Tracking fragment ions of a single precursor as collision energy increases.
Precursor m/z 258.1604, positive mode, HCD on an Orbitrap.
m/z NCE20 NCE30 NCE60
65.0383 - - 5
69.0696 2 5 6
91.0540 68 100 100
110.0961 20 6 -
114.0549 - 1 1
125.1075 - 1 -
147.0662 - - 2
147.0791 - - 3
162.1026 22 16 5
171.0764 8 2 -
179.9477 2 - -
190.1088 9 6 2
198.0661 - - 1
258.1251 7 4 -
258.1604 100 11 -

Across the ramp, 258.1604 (C15H20N3O+) is the base peak at the low end and 91.0540 (C7H7+) at the high end.
Give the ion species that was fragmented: [M+H]+. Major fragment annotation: 162.1026 C9H12N3+, 91.0540 C7H7+. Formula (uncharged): C15H19N3O. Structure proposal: c1ccc(CNc2nnc(CC3CCCC3)o2)cc1.
